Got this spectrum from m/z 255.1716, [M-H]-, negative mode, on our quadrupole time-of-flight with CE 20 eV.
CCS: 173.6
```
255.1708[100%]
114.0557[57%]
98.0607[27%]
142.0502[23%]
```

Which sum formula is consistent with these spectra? C13H24N2O3. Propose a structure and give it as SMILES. O=C(O)C(C)N(C)CC(=O)N1CCCCC1CC.
